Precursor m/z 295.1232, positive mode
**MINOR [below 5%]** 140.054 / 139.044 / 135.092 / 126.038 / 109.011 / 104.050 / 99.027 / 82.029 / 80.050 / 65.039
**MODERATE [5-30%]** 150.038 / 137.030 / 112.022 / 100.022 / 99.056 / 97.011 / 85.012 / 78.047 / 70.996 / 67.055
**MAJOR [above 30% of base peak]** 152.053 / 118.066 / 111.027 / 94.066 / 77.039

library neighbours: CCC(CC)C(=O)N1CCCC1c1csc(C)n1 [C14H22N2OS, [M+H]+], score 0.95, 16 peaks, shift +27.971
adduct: [M+H]+
formula: C13H18N4O2S
fragments: 152.053 C8H10NS+; 137.030 C7H7NS+; 118.066 C8H8N+; 112.022 C5H6NS+; 111.027 C6H7S+; 100.022 C4H6NS+; 97.011 C5H5S+; 94.066 C6H8N+
groups: amide; urea; pyrrolidine; thiazole
smiles: Cc1nc(C2CCCN2C(=O)C2(NC(N)=O)CC2)cs1
instrument: Bruker timsTOF Pro 2
collision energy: 60 eV
ccs: 163.1
